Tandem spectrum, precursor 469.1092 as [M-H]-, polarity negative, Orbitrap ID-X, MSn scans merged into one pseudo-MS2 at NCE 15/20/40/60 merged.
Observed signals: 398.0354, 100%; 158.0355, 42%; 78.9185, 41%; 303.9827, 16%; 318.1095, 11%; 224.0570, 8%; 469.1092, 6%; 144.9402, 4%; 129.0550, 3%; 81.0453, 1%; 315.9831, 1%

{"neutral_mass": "470.1178", "formula": "C20H23BrN8O", "fragments": "398.0354 C16H13BrN7O-; 303.9827 C11H7BrN5O-; 78.9185 Br-", "smiles": "c1ncc(CCNc2nc(Nc3cccc(NC(=O)N4CCCC4)c3)ncc2Br)[nH]1"}
